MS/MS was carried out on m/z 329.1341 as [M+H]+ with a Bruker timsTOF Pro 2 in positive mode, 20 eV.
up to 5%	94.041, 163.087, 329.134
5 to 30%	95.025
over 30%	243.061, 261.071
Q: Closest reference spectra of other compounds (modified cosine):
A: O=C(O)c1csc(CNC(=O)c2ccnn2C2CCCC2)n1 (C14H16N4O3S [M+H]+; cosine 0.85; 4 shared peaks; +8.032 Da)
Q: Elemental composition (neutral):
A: C13H15F3N6O
Q: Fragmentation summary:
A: 261.071 C8H8F3N6O+; 243.061 C8H6F3N6+; 95.025 C4H3N2O+
Q: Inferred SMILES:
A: O=C(NCc1nc(C(F)(F)F)n[nH]1)c1ccnn1C1CCCC1
